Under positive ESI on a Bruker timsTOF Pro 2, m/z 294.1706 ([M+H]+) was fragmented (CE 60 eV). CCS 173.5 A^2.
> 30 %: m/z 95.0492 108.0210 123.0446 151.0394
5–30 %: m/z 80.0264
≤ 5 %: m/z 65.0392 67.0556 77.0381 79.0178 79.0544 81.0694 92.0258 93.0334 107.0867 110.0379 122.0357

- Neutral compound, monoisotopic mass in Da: 293.1627
- Can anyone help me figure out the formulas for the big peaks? 151.0394 C8H7O3+, 123.0446 C7H7O2+, 95.0492 C6H7O+
- Give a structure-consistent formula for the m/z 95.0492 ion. C6H7O+
- Diagnostic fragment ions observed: 77.0381 = phenyl
- Based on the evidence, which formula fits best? C16H23NO4
- IHD? 6
- Can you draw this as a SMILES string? COc1ccc(O)c(C(=O)NCCC2CCOC(C)C2)c1
